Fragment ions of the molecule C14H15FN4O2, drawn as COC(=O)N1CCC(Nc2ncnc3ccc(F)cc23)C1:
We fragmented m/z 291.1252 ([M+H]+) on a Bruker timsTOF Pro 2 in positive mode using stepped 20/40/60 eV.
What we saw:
strong (>30%): 291.1272 [C14H16FN4O2+] 259.1000 [C13H12FN4O+]
medium (5-30%): 188.0629 [C10H7FN3+] 164.0628 [C8H7FN3+] 147.0360 [C8H4FN2+]
weak (<5%): 231.0682 [C11H8FN4O+] 216.0943 [C12H11FN3+] 190.0420 187.0673 [C11H8FN2+] 176.0638 [C9H7FN3+] 163.0676 149.0517 [C8H6FN2+] 128.0714 [C6H10NO2+] 120.0254 82.0659 [C5H8N+]
